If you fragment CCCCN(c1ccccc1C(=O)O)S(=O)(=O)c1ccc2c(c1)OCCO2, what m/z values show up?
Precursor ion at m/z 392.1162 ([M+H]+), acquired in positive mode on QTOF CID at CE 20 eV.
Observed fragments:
strong (>30%): 176.1075 [C11H14NO+] 193.1103 [C11H15NO2+]
medium (5-30%): 150.0555 [C8H8NO2+] 158.0968 [C11H12N+] 175.0995 [C11H13NO+] 192.1024 [C11H14NO2+] 199.0066 [C8H7O4S+] 374.1058 [C19H20NO5S+]
weak (<5%): 132.0448 [C8H6NO+] 174.0917 [C11H12NO+] 183.0111 [C8H7O3S+] 392.1152 [C19H22NO6S+]
